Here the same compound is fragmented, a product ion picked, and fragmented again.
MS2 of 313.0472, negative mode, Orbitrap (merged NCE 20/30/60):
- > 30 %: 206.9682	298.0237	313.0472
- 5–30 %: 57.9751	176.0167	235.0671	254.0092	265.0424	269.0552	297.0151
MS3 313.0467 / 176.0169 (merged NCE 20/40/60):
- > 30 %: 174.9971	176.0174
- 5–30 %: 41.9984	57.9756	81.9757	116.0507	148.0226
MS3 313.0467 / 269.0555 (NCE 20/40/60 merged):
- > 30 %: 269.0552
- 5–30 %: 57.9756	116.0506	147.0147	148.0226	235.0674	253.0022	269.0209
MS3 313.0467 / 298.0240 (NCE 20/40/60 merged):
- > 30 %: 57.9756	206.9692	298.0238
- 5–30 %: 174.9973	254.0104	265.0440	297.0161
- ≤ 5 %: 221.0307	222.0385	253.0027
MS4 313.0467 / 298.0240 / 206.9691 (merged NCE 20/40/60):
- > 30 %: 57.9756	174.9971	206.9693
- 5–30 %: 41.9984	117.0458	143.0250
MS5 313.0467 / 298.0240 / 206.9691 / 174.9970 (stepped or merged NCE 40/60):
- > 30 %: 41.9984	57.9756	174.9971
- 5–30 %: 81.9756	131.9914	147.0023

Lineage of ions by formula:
C16H13N2OS2-, minus CH3 gives C15H10N2OS2-, minus C7H7 gives C8H3N2OS2-, minus S gives C8H3N2OS-
- Which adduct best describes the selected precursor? [M-H]-
- Chemical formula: C16H14N2OS2
- Structure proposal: CSc1nc2ccc(NC(=O)c3ccccc3C)cc2s1
